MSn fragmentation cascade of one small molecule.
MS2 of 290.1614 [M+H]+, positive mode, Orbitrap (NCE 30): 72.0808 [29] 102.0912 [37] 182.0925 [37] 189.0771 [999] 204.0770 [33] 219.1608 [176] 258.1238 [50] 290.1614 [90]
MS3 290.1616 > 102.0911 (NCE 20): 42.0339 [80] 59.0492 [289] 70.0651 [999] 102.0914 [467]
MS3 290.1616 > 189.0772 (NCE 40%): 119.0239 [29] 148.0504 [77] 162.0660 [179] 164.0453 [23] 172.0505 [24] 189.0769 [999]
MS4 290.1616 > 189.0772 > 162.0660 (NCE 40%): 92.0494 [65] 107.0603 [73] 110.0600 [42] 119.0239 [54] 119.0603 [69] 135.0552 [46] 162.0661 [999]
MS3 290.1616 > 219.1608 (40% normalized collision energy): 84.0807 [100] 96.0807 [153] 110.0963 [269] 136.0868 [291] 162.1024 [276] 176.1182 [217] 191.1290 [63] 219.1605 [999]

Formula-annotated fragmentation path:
C14H20N5O2+ -(C9H8N4O)-> C5H12NO+
C14H20N5O2+ -(C5H11NO)-> C9H9N4O+ -(CHN)-> C8H8N3O+
formula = C14H19N5O2
smiles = COCCN1CCN(c2nccc3c(=O)[nH]cnc23)CC1
